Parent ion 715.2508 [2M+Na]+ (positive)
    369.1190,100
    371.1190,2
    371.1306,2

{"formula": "C19H17F3N2O", "fragments": "369.1190 C19H17F3N2NaO+", "instrument": "Bruker timsTOF Pro 2", "collision_energy": "20/40/60 eV combined", "ccs": "249.3"}
